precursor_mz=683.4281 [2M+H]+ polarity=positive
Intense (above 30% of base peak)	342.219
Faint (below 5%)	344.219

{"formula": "C20H27N3O2", "precursor_ion": "C40H55N6O4+", "instrument": "Bruker timsTOF Pro 2", "collision_energy": "20 eV", "ccs": "264.1"}
